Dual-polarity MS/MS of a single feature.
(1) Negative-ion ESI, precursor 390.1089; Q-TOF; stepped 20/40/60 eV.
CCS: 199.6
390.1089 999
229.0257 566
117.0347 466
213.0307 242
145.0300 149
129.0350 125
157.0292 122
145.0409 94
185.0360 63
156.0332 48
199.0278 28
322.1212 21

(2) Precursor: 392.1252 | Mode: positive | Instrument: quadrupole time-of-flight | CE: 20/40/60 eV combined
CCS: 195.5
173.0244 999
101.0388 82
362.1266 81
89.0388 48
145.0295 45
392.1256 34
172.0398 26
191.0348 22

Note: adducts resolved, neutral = 391.1162 from 390.1089 as [M-H]-; 391.1179 from 392.1252 as [M+H]+.
Q: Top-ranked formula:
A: C21H17N3O5
Q: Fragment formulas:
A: from the [M+H]+ precursor, 173.0244 C10H5O3+, 145.0295 C9H5O2+, 101.0388 C8H5+, 89.0388 C7H5+
Q: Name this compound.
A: 2-oxo-N-{4-[4-(propan-2-yloxy)phenyl]-1,2,5-oxadiazol-3-yl}-2H-chromene-3-carboxamide
Q: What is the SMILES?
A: n1onc(-c2ccc(OC(C)C)cc2)c1NC(=O)c1cc2ccccc2oc1=O
